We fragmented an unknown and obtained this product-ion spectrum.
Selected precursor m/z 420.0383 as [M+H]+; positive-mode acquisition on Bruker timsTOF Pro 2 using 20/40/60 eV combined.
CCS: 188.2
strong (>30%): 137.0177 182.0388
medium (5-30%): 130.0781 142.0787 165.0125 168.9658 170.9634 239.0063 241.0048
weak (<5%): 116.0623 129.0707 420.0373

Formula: C18H18BrN3O2S
Smiles: C1CC(NC(=O)Cc2cn3ccsc3n2)(c2cccc(Br)c2)CCO1
